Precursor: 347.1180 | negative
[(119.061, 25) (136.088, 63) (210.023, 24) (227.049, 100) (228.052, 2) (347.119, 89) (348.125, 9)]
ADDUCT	[M-H]-
FORMULA	C16H20N4O3S
FRAGMENTS	227.049 C9H11N2O3S-; 210.023 C9H8NO3S-; 136.088 C7H10N3-; 119.061 C7H7N2-
RDBE	9
SMILES	CS(=O)(=O)c1ccc(CNC(=O)NC2CCCc3cn[nH]c32)cc1
INSTRUMENT	Bruker timsTOF Pro 2
COLLISION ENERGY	20 eV
CCS	181.2
